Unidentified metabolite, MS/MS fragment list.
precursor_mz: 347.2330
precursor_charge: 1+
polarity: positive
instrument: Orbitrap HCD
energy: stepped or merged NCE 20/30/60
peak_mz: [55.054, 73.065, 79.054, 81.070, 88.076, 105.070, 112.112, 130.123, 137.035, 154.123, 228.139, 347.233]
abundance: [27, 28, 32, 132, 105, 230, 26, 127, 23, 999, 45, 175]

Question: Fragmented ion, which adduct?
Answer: [M+H]+
Question: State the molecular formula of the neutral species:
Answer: C20H30N2O3
Question: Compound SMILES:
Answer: COCc1cccc(CNC(=O)CC2(N3CCOCC3)CCCC2)c1
